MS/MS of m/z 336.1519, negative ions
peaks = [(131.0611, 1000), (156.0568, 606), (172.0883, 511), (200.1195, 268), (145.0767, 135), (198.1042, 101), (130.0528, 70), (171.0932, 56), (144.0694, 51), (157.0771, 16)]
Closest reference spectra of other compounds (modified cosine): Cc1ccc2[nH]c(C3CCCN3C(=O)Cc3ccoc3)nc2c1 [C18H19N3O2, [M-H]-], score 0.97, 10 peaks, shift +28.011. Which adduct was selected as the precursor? [M-H]-. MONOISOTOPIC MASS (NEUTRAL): 337.1590. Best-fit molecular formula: C20H20FN3O. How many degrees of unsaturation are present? 12. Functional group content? amide; benzene ring; pyrrolidine; imidazole; aryl fluoride. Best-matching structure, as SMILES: Cc1ccc2[nH]c(C3CCCN3C(=O)Cc3ccc(F)cc3)nc2c1. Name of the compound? 2-(4-fluorophenyl)-1-[2-(5-methyl-1H-1,3-benzodiazol-2-yl)pyrrolidin-1-yl]ethan-1-one. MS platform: Bruker timsTOF Pro 2. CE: 60 eV. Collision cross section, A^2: 183.9.
